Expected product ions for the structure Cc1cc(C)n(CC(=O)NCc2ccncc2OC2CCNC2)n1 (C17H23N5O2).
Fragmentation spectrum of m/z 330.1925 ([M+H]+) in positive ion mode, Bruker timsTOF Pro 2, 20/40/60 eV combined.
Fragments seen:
330.1939	999
261.1355	598
243.1247	92
194.1293	163
177.1029	34
165.0666	42
154.0984	57
137.0720	163
136.0878	40
125.0716	66
123.0559	234
109.0766	318
108.0450	157
82.0656	20
80.0504	34
